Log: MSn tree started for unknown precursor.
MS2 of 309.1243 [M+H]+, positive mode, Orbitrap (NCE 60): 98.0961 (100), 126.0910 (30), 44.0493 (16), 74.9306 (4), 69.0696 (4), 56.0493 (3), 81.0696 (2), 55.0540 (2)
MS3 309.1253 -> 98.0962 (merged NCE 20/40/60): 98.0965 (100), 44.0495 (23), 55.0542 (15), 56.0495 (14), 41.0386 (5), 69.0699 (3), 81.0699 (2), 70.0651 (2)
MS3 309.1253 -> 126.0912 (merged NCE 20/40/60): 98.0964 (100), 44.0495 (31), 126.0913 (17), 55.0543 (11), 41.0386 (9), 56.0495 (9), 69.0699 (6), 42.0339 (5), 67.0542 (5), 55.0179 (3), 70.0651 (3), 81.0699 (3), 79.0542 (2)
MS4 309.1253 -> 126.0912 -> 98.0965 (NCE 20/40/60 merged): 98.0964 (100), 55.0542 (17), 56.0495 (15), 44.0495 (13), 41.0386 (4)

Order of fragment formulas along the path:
C15H18FN2O4+ -(C9H6FNO4)-> C6H12N+
C15H18FN2O4+ -(C8H6FNO3)-> C7H12NO+ -(CO)-> C6H12N+
Question: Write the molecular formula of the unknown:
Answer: C15H17FN2O4
Question: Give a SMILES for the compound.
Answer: O=C(CN1CCCCCC1=O)Nc1ccc(F)c(C(=O)O)c1
